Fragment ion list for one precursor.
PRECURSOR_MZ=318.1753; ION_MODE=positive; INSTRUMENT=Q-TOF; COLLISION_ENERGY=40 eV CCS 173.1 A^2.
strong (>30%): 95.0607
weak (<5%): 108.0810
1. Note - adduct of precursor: [M+H]+
2. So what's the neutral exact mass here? 317.1674
3. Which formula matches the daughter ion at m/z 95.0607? C5H7N2+
4. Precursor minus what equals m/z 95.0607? C11H17N3S
5. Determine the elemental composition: C16H23N5S
6. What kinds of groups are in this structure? secondary amine; tertiary amine; piperidine; pyrazole; thiazole
7. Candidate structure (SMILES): Cn1cc(CN(Cc2nccs2)C2CC23CCNCC3)cn1
